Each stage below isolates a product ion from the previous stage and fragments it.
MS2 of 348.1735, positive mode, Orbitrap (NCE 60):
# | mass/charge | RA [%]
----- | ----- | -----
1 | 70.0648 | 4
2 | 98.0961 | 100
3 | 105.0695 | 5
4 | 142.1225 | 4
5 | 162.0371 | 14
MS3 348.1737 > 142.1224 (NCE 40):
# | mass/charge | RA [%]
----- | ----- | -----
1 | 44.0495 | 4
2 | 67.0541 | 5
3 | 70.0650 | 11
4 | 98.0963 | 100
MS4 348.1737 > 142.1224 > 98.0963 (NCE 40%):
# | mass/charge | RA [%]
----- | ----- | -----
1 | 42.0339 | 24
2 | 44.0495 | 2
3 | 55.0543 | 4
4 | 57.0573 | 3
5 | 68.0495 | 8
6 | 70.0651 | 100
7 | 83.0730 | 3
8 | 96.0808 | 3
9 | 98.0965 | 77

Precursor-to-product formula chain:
C18H26N3O2S+ -(C10H10N2OS)-> C8H16NO+ -(C2H4O)-> C6H12N+
Question: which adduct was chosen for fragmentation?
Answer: [M+H]+
Question: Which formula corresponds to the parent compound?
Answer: C18H25N3O2S
Question: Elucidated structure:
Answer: O=C(CN1CCCCC1CCO)NCCc1nc2ccccc2s1
